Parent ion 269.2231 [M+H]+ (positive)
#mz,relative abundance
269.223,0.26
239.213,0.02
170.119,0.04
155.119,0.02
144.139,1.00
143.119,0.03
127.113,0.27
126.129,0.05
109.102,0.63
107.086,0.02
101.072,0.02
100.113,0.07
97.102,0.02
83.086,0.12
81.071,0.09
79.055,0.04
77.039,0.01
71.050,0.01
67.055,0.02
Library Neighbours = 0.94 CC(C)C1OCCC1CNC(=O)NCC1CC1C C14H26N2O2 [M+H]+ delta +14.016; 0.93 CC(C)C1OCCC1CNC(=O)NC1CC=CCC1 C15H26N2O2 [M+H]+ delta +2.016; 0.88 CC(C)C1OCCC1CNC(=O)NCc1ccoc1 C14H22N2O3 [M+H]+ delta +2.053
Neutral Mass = 268.2151
Formula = C15H28N2O2
Precursor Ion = C15H29N2O2+
Rdbe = 3
Smiles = C=CCC(CC)NC(=O)NCC1CCOC1C(C)C
Instrument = Bruker timsTOF Pro 2
Collision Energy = 20/40/60 eV combined
Ccs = 166.3
